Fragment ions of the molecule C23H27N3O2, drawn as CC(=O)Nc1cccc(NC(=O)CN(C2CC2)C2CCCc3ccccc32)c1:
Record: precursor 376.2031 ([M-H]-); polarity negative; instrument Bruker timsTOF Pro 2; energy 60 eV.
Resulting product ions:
strong (>30%): 107.0621 147.0564 189.0673
medium (5-30%): 133.0410 146.0486 149.0732 175.0510
weak (<5%): 173.0341
Collision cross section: 200.7
